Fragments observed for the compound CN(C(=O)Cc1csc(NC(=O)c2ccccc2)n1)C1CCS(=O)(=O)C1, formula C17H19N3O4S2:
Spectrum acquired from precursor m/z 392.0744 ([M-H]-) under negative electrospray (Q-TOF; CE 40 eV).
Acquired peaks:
major [>30%] | 145.041, 217.044 [C11H9N2OS-]
moderate [5-30%] | 137.007, 243.023 [C12H7N2O2S-], 274.067 [C13H12N3O2S-]
minor [<5%] | 300.082 [C15H14N3O2S-]
